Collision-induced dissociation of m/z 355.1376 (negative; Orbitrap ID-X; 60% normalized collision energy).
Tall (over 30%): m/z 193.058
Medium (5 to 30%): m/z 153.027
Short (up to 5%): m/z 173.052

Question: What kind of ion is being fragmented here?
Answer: [M-H]-
Question: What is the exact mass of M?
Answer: 356.1449
Question: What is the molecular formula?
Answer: C19H18F2N4O
Question: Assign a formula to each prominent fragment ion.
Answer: 193.058 C10H7F2N2-; 173.052 C10H6FN2-
Question: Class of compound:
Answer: Haloquinolines
Question: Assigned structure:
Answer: O=C(Nc1ccc(N(C)C)cc1)Nc1cc(C)nc2c(F)cc(F)cc12
